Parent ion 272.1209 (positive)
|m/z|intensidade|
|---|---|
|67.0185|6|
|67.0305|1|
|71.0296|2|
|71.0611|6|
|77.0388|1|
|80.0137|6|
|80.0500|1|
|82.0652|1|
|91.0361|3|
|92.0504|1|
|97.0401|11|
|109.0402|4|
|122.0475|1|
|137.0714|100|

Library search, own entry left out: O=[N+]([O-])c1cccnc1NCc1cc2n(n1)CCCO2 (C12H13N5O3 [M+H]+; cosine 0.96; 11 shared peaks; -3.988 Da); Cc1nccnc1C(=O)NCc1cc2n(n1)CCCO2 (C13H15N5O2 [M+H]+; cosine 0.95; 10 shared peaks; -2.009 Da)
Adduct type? [M+H]+
Determine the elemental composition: C12H15F2N3O2
Molecular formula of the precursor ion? C12H16F2N3O2+
What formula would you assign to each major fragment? 137.0714 C7H9N2O+; 109.0402 C5H5N2O+; 97.0401 C4H5N2O+; 91.0361 C4H5F2+
Output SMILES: O=C(NCc1cc2n(n1)CCCO2)C1CC1C(F)F
Instrument: Bruker timsTOF Pro 2
Which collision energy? 60 eV
CCS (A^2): 161.8
